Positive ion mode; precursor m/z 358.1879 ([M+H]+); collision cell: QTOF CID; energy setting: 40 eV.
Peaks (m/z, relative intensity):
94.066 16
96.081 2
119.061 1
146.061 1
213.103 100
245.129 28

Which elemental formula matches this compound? C18H23N5O3. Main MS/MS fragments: 245.129 C14H17N2O2+; 213.103 C13H13N2O+; 94.066 C6H8N+. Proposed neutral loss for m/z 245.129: C4H7N3O. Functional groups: methoxy; tertiary amine; nitrile; benzene ring; pyrrolidine. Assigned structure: CCn1c(C2CC(OC)CN2CCOc2ccccc2C#N)n[nH]c1=O.
